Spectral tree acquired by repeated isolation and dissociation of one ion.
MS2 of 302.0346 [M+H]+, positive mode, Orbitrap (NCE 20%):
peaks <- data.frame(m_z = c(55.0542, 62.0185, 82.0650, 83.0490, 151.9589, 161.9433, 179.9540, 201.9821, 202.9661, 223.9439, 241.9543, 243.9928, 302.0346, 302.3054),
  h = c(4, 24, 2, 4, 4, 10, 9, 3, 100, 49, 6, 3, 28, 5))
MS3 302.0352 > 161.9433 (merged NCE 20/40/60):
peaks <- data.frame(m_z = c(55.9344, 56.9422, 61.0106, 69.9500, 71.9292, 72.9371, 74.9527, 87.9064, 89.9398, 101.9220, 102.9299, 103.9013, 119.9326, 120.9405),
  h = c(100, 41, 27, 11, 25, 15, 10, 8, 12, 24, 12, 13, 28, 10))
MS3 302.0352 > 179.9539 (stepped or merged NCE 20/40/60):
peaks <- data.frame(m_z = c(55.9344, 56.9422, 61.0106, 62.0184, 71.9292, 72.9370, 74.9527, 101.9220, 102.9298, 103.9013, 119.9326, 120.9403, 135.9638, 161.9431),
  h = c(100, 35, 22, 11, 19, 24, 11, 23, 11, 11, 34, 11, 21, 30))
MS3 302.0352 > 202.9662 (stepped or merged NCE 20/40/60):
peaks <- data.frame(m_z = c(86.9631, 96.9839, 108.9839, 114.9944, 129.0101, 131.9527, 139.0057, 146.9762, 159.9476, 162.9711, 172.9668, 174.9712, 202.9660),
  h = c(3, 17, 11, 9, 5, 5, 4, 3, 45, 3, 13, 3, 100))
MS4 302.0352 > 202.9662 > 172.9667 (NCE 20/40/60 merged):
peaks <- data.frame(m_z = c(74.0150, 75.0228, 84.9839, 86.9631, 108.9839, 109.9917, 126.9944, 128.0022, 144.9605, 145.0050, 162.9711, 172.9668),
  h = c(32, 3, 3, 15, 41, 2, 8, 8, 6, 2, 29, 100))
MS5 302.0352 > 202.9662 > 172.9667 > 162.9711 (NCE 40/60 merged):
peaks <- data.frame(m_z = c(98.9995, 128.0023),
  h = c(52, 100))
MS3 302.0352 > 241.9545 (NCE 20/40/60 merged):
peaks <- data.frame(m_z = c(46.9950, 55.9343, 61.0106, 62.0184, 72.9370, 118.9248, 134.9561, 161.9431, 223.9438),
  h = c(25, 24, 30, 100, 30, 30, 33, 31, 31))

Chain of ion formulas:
C13H14Cl2NO3+ -(C5H9NO)-> C8H5Cl2O2+
Question: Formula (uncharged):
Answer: C13H13Cl2NO3
Question: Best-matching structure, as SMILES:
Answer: COc1cc(Cl)c(Cl)cc1C(=O)N1C2COCC1C2
